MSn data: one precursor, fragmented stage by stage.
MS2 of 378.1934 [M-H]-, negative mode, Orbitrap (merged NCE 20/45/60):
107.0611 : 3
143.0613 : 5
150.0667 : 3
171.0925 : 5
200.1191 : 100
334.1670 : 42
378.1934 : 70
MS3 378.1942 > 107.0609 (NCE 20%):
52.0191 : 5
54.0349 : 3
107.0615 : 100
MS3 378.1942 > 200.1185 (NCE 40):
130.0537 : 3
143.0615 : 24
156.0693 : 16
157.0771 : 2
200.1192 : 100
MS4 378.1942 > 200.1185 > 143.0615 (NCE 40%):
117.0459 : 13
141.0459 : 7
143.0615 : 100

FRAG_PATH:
C21H24N5O2- -(C15H17N3O2)-> C6H7N2-
C21H24N5O2- -(C9H10N2O2)-> C12H14N3- -(C3H7N)-> C9H7N2-
1. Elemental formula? C21H25N5O2
2. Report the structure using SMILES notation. c1(C2CCN(C(=O)c3n[nH]c4c3CC(C)OC4C)CC2)c[nH]c2ncccc12
